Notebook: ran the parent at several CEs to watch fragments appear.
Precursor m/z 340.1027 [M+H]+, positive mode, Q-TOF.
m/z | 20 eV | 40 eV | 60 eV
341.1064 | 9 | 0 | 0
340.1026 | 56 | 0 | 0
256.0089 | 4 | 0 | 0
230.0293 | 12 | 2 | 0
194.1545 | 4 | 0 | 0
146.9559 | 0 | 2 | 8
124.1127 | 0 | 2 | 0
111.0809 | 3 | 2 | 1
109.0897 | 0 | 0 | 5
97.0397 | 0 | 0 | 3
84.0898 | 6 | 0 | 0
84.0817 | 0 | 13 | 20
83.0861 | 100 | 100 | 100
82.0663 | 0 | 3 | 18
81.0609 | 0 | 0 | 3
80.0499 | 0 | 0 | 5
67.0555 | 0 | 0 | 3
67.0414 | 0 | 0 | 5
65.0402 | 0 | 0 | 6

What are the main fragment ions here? 230.0293 C8H13BrN3+; 84.0817 C5H10N+; 83.0861 C6H11+; 82.0663 C5H8N+. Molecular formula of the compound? C15H22BrN3O. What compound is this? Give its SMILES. C=CC(C)(CC)C(=O)N1CCC(n2cc(Br)cn2)CC1.
